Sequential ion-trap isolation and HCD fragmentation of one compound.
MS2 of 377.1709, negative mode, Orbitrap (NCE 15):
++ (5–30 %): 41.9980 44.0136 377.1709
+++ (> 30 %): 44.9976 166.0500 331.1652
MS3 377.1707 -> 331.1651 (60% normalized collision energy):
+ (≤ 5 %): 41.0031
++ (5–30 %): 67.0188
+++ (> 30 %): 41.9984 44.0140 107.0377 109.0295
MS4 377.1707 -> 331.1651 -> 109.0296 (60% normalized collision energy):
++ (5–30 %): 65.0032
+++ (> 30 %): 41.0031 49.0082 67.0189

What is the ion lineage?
C19H25N2O6- -(CH2O2)-> C18H23N2O4- -(C12H18N2O2)-> C6H5O2-
ADDUCT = [M+HCOO]-
FORMULA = C18H24N2O4
SMILES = CCCCOc1ccc(NC(=O)NCCC(O)c2ccoc2)cc1
